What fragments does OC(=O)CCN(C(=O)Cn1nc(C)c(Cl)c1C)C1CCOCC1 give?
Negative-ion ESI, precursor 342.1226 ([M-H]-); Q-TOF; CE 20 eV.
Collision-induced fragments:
(143.0386 : 5) = C6H8ClN2-
(172.0979 : 68) = C8H14NO3-
(270.1011 : 100) = C12H17ClN3O2-
(342.1223 : 47) = C15H21ClN3O4-
CCS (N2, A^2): 194.3
